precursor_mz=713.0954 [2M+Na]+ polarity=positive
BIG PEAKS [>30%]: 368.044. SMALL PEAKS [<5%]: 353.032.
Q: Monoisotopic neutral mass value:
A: 345.0535
Q: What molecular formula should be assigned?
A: C15H17Cl2NO4
Q: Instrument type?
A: Bruker timsTOF Pro 2
Q: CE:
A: 20 eV
Q: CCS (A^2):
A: 249.8
